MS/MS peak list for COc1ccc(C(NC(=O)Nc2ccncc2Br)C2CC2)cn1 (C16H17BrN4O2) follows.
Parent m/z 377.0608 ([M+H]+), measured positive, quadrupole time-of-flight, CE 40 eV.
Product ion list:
High, over 30%: 172.971
Mid, 5 to 30%: 94.052 147.068 162.091
Low, up to 5%: 130.066 146.060 160.076
